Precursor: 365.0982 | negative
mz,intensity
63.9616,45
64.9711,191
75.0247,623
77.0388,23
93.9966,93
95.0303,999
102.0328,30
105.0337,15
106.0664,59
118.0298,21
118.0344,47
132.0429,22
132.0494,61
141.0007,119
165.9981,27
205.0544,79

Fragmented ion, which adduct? [M-H]-
Enter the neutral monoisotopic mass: 366.1050
Deduce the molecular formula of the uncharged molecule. C17H19FN2O4S
What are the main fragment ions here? 141.0007 C6H5O2S-; 106.0664 C7H8N-; 95.0303 C6H4F-; 93.9966 CH4NO2S-; 64.9711 HO2S-; 63.9616 O2S-
m/z 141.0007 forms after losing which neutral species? C11H13FN2O2
Putative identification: 2-fluoro-N-({2-[(2-hydroxyethyl)(methyl)sulfamoyl]phenyl}methyl)benzamide
Best-matching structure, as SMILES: CN(CCO)S(=O)(=O)c1ccccc1CNC(=O)c1ccccc1F
Which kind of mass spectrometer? Bruker timsTOF Pro 2
Which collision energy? 60 eV
CCS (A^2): 178.8
